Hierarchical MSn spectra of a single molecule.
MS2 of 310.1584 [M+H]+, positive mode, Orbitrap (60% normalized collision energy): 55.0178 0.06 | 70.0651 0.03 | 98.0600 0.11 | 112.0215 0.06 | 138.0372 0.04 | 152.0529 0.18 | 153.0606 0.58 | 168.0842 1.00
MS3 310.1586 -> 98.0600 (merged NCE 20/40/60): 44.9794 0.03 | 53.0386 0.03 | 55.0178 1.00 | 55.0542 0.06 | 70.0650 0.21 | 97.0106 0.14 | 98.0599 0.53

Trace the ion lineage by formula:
C15H24N3O2S+ -(C10H16N2OS)-> C5H8NO+
Provide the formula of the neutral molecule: C15H23N3O2S
Candidate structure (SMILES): CC(NC(=O)C1CCCC(=O)N1)c1nc(C(C)(C)C)cs1
